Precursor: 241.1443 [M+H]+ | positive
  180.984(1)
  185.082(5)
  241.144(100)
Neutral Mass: 240.1375
Candidate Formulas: C6H20N6O2S (+0.7 ppm), C14H16N4 (-2.0 ppm), C13H20O4 (+3.6 ppm), C11H22F2OS (+4.5 ppm); 5 CHNOPSFCl formulas within 5 ppm
Formula: C14H16N4
Fragments: 185.082 C10H9N4+
Class: Quinolines and derivatives / Imidazoquinolines
Name: Imiquimod
Smiles: c1ccc2c(c1)nc(N)c1ncn(CC(C)C)c12
Instrument: Orbitrap ID-X
Collision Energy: 20% (normalized)
